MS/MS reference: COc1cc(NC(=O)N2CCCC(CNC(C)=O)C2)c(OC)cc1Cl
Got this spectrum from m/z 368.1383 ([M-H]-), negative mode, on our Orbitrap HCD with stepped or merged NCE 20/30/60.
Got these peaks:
41.9981   4 (CNO-), 58.0293   9 (C2H4NO-), 153.1027   5 (C8H13N2O-), 155.1184   100 (C8H15N2O-), 182.9721   7, 368.1379   30 (C17H23ClN3O4-)
